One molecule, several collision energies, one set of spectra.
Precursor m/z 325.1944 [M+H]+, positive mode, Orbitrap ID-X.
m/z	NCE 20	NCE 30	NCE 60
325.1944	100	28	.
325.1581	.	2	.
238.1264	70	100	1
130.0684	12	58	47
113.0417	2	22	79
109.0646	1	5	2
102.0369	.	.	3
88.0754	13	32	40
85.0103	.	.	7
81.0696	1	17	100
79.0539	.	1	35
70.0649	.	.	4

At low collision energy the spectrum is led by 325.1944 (C17H29N2O2S+); at high energy, 81.0696 (C6H9+) takes over.
{"fragments": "238.1264 C13H20NOS+, 130.0684 C6H12NS+, 113.0417 C6H9S+, 88.0754 C4H10NO+, 81.0696 C6H9+, 79.0539 C6H7+", "formula": "C17H28N2O2S", "smiles": "O=C(NCC1(N2CCOCC2)CCSCC1)C1CC=CCC1"}
